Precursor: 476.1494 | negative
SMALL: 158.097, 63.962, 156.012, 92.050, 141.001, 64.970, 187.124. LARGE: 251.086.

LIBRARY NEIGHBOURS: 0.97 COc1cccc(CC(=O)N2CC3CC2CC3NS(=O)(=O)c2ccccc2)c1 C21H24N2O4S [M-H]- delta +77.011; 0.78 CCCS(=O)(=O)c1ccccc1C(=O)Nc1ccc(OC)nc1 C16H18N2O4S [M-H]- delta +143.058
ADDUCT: [M+HCOO]-
FORMULA: C21H25N3O5S
PRECURSOR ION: C22H26N3O7S-
FRAGMENTS: 251.086 C12H15N2O2S-; 156.012 C6H6NO2S-; 63.962 O2S-
SMILES: COc1cc(NC(=O)N2CC3CC2CC3NS(=O)(=O)c2ccccc2)cc(OC)c1
INSTRUMENT: Orbitrap ID-X
COLLISION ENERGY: NCE 60
